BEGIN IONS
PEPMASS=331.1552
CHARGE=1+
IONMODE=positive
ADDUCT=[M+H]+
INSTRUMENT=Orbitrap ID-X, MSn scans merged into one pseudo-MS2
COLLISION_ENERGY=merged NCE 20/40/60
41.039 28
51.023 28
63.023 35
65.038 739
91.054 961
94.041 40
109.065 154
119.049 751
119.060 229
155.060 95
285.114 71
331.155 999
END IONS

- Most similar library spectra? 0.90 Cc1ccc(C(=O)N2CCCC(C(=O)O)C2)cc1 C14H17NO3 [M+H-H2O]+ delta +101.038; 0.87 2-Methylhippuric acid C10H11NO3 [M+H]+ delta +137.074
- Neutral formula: C20H18N4O
- Note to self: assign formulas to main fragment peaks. 285.114 C18H13N4+, 119.049 C8H7O+, 91.054 C7H7+
- From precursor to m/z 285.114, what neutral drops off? C2H6O
- Propose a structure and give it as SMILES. CCn1nc(NC(=O)c2ccc(C)cc2)c2cc3ccccc3nc21
